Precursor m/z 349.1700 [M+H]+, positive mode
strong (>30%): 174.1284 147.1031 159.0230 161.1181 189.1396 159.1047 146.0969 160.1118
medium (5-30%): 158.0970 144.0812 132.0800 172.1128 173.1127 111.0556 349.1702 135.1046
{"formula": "C17H24N4O2S", "precursor_ion": "C17H25N4O2S+", "smiles": "c1nn(C)c(S(=O)(=O)N2CCCC2c2cccc(N(C)C)c2)c1C", "instrument": "Bruker timsTOF Pro 2", "collision_energy": "40 eV", "ccs": "173.2"}
